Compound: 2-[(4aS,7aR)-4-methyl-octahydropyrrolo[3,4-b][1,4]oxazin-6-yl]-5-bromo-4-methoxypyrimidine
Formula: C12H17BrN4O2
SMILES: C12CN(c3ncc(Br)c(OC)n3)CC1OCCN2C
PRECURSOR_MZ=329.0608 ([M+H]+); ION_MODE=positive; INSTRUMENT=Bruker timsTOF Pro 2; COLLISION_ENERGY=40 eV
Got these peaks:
BIG PEAKS [over 30%]: 253.9928 [C9H9BrN3O+], 227.9774 [C7H7BrN3O+], 215.9772 [C6H7BrN3O+], 186.9504 [C5H4BrN2O+], 107.0607 [C6H7N2+]. MID-SIZE PEAKS [5 to 30%]: 241.9924 [C8H9BrN3O+], 229.9928 [C7H9BrN3O+], 126.0917 [C7H12NO+].
